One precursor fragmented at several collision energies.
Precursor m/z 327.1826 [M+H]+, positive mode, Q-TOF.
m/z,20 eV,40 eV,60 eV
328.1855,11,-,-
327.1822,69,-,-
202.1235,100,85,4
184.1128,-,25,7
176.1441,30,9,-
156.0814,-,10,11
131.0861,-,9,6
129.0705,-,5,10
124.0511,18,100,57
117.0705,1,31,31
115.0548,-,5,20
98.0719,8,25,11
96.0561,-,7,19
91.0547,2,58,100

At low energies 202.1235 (C13H16NO+) dominates the spectrum; 91.0547 (C7H7+) does so at high energies.
{"fragments": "202.1235 C13H16NO+, 184.1128 C13H14N+, 176.1441 C12H18N+, 156.0814 C11H10N+, 129.0705 C10H9+, 124.0511 C5H6N3O+, 117.0705 C9H9+, 115.0548 C9H7+", "formula": "C18H22N4O2", "smiles": "Cn1ccc(NC(=O)C(=O)N2CCCCC2Cc2ccccc2)n1"}
